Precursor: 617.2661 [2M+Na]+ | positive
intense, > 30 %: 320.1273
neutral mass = 297.1376
formula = C15H20FNO4
fragments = 320.1273 C15H20FNNaO4+
instrument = Bruker timsTOF Pro 2
collision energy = 40 eV
ccs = 253.7
